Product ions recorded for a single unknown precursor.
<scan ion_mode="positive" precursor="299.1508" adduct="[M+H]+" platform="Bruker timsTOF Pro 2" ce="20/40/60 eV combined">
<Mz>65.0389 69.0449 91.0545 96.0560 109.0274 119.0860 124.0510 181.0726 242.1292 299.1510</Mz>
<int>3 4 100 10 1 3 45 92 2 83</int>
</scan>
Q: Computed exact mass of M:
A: 298.1430
Q: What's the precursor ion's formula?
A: C16H19N4O2+
Q: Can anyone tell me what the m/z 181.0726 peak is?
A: C7H9N4O2+
Q: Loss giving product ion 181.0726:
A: C9H10
Q: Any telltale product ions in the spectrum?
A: 91.0545 = benzyl/tropylium
Q: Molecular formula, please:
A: C16H18N4O2
Q: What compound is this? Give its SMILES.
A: Cn1c(=O)c2c(ncn2CCCc2ccccc2)n(C)c1=O
